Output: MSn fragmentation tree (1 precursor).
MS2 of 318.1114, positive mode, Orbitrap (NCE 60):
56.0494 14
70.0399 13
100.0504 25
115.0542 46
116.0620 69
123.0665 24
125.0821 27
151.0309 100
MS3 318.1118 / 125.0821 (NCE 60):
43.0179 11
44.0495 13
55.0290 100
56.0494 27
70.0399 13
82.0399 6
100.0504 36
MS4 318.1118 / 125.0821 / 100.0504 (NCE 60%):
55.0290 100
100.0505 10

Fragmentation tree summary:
C15H17ClN5O+, minus C10H8ClNO gives C5H9N4+
{"adduct": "[M+H]+", "formula": "C15H16ClN5O", "smiles": "O=C(NC1CCc2c(Cl)cccc21)N1CCn2cnnc2C1"}
